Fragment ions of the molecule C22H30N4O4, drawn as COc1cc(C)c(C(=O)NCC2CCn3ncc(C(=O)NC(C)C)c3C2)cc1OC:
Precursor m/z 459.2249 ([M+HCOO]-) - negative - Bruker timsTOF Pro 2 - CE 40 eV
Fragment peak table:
133.077 = 0.09 = C8H9N2-,
178.051 = 0.03 = C9H8NO3-,
192.066 = 0.10 = C10H10NO3-,
193.074 = 0.02,
194.082 = 0.29 = C10H12NO3-,
218.130 = 1.00 = C12H16N3O-,
328.167 = 0.11 = C18H22N3O3-,
398.196 = 0.03,
413.219 = 0.58 = C22H29N4O4-
CCS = 212.0
